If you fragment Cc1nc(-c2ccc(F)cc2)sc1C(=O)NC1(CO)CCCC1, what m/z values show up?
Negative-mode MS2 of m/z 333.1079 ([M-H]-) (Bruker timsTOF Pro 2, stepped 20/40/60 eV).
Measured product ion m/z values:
tall (over 30%):
333.107; 192.029; 140.071; 70.995
Collision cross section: 191.4
